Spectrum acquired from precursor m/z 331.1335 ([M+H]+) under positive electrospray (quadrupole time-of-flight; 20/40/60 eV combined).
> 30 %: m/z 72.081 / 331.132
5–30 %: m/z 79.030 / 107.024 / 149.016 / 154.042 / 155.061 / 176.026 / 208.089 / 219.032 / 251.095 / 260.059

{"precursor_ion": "C17H20ClN4O+", "formula": "C17H19ClN4O", "rdbe": "10", "groups": "tertiary amine; nitrile; benzene ring; pyrrolidine; aryl chloride", "smiles": "Cc1nc(C#N)c(NCC(c2ccccc2Cl)N2CCCC2)o1"}
